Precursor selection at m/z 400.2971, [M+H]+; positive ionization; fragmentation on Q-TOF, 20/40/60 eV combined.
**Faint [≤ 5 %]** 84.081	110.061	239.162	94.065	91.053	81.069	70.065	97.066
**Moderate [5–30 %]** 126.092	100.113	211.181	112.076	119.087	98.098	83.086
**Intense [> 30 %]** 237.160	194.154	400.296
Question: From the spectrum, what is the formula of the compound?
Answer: C24H37N3O2
Question: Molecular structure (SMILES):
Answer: c1cc(C(C)C)ccc1CCNC(=O)N1CCC(C(=O)N2CCCCCC2)CC1
